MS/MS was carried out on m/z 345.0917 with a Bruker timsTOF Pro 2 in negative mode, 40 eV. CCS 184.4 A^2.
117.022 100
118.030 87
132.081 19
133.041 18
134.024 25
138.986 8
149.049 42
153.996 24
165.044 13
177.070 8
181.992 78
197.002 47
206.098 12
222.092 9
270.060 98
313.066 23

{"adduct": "[M-H]-", "formula": "C17H18N2O4S", "smiles": "COC(=O)Nc1ccc(S(=O)(=O)NCC2Cc3ccccc32)cc1"}
